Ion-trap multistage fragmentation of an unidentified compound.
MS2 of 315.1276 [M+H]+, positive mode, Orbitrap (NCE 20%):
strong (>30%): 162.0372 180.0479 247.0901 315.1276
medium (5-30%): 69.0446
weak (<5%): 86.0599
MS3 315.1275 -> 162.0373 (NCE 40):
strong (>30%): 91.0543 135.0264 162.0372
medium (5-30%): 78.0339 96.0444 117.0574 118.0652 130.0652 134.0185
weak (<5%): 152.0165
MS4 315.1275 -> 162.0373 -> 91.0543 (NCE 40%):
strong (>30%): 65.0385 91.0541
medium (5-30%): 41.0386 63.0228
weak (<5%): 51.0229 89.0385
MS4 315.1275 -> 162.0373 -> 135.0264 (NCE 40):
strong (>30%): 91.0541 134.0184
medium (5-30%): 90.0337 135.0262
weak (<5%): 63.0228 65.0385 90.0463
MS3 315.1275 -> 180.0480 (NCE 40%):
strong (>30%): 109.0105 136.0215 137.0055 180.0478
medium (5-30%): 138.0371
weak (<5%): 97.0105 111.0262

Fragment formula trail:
C16H19N4OS+ -(C7H11N3O)-> C9H8NS+ -(CHN)-> C8H7S+
C16H19N4OS+ -(C7H9N3)-> C9H10NOS+
Deduce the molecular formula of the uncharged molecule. C16H18N4OS
Elucidated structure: O=C(CC(c1ccsc1)n1cccc1)NCCn1ccnc1
Name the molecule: EiM08-39310
